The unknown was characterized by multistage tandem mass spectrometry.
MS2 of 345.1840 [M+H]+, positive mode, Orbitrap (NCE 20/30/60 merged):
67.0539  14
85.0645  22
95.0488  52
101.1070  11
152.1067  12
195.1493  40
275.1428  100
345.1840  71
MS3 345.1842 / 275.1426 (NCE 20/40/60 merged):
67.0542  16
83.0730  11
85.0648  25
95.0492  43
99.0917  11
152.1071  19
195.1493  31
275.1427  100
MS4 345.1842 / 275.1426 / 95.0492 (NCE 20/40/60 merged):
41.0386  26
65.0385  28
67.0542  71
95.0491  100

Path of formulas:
C16H29N2O4S+, minus C4H6O gives C12H23N2O3S+, minus C6H16N2O2S gives C6H7O+
Which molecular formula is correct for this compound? C16H28N2O4S. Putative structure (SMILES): CC(C)C(=O)N1CCCN(C(=O)C2(S(C)(=O)=O)CCCC2)CC1.
